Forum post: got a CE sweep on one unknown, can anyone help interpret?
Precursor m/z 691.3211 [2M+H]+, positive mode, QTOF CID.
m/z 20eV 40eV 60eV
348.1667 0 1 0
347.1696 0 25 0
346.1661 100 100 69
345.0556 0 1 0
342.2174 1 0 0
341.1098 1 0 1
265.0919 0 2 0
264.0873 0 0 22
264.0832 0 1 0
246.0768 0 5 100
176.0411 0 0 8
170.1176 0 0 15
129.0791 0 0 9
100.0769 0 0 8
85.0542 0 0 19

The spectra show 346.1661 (C19H24NO5+) as the strongest signal at low energy, with 246.0768 (C13H12NO4+) taking its place at high energy.
What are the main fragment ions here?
346.1661 C19H24NO5+; 264.0873 C13H14NO5+; 246.0768 C13H12NO4+; 170.1176 C9H16NO2+; 85.0542 C4H7NO+
Top-ranked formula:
C19H23NO5
Canonical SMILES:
CC(C)CC1COCCN1C(=O)COc1ccc2ccc(=O)oc2c1
